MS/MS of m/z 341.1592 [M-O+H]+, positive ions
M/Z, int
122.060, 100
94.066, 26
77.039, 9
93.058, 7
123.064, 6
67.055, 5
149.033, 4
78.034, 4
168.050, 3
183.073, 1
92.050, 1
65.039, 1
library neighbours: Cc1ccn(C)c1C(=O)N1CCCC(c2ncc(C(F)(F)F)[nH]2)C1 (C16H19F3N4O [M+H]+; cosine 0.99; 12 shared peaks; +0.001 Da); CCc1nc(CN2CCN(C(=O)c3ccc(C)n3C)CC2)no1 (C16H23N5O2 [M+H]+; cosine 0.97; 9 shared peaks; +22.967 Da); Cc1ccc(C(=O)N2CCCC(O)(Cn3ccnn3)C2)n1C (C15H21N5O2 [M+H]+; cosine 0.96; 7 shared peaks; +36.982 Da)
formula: C18H20N4O4
groups: amide; pyridine; pyrrolidine
smiles: O=C(c1cc(C(C)C)[nH]c(=O)c1)N1CC2CC1C2c1ocnc1C(N)=O
instrument: Bruker timsTOF Pro 2
collision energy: 60 eV
